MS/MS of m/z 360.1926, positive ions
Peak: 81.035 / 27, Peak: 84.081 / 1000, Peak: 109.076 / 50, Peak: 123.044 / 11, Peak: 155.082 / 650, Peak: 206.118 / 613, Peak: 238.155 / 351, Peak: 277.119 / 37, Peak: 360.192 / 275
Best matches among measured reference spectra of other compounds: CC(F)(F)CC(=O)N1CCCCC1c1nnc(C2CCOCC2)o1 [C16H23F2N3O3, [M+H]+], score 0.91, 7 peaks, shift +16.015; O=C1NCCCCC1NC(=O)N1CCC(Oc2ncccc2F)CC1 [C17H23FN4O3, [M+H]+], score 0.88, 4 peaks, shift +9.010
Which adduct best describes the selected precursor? [M+H]+
Possible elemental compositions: C13H31Cl2N5O2 (-0.4 ppm), C15H32F2NO2PS (-1.7 ppm), C19H25N3O4 (+2.3 ppm), C13H26N7O3P (+5.1 ppm), C16H27ClFN5O (-9.7 ppm); 49 CHNOPSFCl formulas within 10 ppm
Empirical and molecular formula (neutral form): C19H25N3O4
Peaks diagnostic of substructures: 84.081 = tetrahydropyridinium (piperidine type)
Structure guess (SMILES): O=C(CCc1ccco1)N1CCCCC1c1nnc(C2CCOCC2)o1
Any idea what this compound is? 3-(furan-2-yl)-1-{2-[5-(oxan-4-yl)-1,3,4-oxadiazol-2-yl]piperidin-1-yl}propan-1-one
MS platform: Bruker timsTOF Pro 2
CE: 20 eV
Collision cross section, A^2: 274.5
